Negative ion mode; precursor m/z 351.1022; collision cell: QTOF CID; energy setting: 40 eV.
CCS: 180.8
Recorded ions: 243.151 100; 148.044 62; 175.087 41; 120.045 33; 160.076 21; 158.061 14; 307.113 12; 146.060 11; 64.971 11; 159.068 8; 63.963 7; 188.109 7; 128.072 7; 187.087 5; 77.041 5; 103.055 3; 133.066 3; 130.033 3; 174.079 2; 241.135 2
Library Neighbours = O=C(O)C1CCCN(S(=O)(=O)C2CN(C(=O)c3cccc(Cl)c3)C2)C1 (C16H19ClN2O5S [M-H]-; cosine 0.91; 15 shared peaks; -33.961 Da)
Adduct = [M-H]-
Neutral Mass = 352.1093
Formula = C16H20N2O5S
Fragments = 160.076 C10H10NO-; 148.044 C5H10NO2S-; 120.045 C7H6NO-
Smiles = O=C(O)C1CCCN(S(=O)(=O)C2CN(C(=O)c3ccccc3)C2)C1
